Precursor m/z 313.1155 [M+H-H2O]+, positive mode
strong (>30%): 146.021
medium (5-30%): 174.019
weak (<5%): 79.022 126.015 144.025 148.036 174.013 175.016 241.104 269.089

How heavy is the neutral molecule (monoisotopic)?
330.1191
Possible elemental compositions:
C15H17F3N2O3 (-1.0 ppm), C13H22F3O4P (-6.0 ppm), C13H25ClFO4P (+7.5 ppm), C15H20F2N2O2S (-7.8 ppm); 67 CHNOPSFCl formulas within 10 ppm
Composition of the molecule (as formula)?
C15H17F3N2O3
Structure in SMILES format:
O=C(O)CCC1CCCN(C(=O)c2ncccc2C(F)(F)F)C1
Instrument:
Bruker timsTOF Pro 2
Collision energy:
40 eV
CCS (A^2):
158.6
